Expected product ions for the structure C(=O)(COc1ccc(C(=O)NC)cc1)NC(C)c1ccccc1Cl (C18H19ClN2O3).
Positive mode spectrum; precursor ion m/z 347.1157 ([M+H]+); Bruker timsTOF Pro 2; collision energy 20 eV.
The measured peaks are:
347.1156 (170)(C18H20ClN2O3+) 209.0927 (999)(C10H13N2O3+) 178.0503 (43)(C9H8NO3+) 164.0709 (66)(C9H10NO2+) 152.0712 (45)(C8H10NO2+) 139.0314 (327)(C8H8Cl+)
